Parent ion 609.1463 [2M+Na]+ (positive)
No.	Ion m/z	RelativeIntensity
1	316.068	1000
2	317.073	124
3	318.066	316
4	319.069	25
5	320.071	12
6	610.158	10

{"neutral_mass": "293.0792", "formula": "C11H12ClN7O", "precursor_ion": "C22H24Cl2N14NaO2+", "instrument": "Bruker timsTOF Pro 2", "collision_energy": "20 eV", "ccs": "250.0"}
